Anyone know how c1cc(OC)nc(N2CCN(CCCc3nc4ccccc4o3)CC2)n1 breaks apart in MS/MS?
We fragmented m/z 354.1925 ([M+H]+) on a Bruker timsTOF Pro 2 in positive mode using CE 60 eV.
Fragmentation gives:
83.0617 (6)(C4H7N2+) 93.0344 (7) 95.0614 (8)(C5H7N2+) 96.0461 (6) 109.0405 (12)(C5H5N2O+) 117.0585 (5)(C8H7N+) 120.0473 (5)(C7H6NO+) 124.0878 (6)(C6H10N3+) 132.0453 (33)(C8H6NO+) 152.0828 (30)(C7H10N3O+) 160.0763 (100)(C10H10NO+) 178.0984 (8)(C9H12N3O+)
CCS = 186.8
